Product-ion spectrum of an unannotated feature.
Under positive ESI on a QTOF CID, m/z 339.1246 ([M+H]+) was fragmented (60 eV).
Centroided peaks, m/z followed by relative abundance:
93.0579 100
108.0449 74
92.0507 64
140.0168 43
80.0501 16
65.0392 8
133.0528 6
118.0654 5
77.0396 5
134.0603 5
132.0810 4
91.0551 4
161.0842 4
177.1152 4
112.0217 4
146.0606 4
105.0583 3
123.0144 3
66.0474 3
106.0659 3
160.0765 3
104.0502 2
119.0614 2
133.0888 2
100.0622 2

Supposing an [M+H]+ ion, M works out to 339.1246 - 1.0073 = 338.1173 Da.
Mass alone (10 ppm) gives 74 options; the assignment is C13H18N6O3S, error +3.6 ppm, RDBE 8.
Fragment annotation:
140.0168 C6H6NOS+, loss of C7H13N5O2
118.0654 C8H8N+, loss of C5H11N5O3S
93.0579 C6H7N+, loss of C7H12N5O3S
92.0507 C6H6N+, loss of C7H13N5O3S
80.0501 C5H6N+, loss of C8H13N5O3S
77.0396 C6H5+, loss of C7H14N6O3S; phenyl
65.0392 C5H5+, loss of C8H14N6O3S
Fragmentation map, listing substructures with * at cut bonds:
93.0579 *Nc1ccc(*)cc1
92.0507 *Nc1ccc(*)cc1
77.0396 *c1ccc(*)cc1
The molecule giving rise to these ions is CC(C)CC(=O)Nc1ccc(S(=O)(=O)Nc2nnn(C)n2)cc1 (C13H18N6O3S).
